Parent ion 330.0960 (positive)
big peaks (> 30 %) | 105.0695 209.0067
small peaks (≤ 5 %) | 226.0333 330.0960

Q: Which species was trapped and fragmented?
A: [M+H]+
Q: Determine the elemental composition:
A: C18H16FNO2S
Q: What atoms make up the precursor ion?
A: C18H17FNO2S+
Q: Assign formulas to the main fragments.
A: 209.0067 C10H6FO2S+; 105.0695 C8H9+
Q: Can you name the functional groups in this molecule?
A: amide, methoxy, benzene ring, thiophene, aryl fluoride
Q: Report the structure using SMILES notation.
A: COc1c(C(=O)NCc2ccccc2C)sc2cccc(F)c12
Q: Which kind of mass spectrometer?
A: Orbitrap ID-X
Q: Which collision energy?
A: NCE 30
